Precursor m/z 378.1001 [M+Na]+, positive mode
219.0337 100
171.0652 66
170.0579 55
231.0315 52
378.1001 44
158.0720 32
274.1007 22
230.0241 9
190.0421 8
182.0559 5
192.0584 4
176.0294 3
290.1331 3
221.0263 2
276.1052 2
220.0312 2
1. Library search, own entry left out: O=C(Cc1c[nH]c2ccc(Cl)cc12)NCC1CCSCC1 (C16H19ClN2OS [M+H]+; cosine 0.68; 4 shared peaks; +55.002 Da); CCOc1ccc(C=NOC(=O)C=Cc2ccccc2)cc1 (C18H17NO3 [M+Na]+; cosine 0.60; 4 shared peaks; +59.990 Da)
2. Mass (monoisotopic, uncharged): 355.1103
3. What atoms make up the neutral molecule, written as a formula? C17H17N5O2S
4. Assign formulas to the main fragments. 231.0315 C8H8N4NaOS+, 219.0337 C9H7N4OS+, 170.0579 C9H9NNaO+
5. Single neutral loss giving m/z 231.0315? C9H9NO
6. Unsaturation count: 12
7. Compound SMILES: CC(C(=O)Nc1ccccc1)S(=O)Cc1nnnn1-c1ccccc1
8. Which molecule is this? N-phenyl-2-[(1-phenyl-1H-1,2,3,4-tetrazol-5-yl)methanesulfinyl]propanamide
9. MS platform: Bruker timsTOF Pro 2
10. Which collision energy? stepped 20/40/60 eV
11. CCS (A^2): 182.6
